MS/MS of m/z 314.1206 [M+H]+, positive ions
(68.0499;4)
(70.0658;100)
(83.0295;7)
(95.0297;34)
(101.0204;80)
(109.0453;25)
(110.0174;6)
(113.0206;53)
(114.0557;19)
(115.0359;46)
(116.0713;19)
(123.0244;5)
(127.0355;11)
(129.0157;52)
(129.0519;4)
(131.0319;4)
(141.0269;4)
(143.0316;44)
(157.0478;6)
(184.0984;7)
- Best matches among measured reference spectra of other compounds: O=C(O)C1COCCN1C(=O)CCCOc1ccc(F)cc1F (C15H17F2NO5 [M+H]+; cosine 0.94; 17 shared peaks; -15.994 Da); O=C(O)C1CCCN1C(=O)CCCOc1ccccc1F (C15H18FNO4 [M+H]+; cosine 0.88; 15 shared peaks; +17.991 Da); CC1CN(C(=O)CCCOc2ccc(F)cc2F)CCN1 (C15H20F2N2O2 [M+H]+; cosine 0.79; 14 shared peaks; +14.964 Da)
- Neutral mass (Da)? 313.1126
- Elemental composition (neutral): C15H17F2NO4
- Anything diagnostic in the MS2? 109.0453 = fluorobenzyl; 70.0658 = pyrrolinium (proline/pyrrolidine immonium)
- Can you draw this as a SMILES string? C1(C(=O)O)CCCN1C(=O)CCCOc1ccc(F)cc1F
- What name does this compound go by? 1-[4-(2,4-difluorophenoxy)butanoyl]pyrrolidine-2-carboxylic acid
- Instrument: Bruker timsTOF Pro 2
- Which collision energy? 60 eV
- Collision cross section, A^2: 169.2
